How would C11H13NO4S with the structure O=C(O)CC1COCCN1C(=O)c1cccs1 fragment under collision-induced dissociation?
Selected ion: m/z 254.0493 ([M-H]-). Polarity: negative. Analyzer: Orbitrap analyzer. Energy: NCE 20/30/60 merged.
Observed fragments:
strong (>30%): 57.0341 82.9956 210.0587
medium (5-30%): 254.0485
weak (<5%): 56.9799
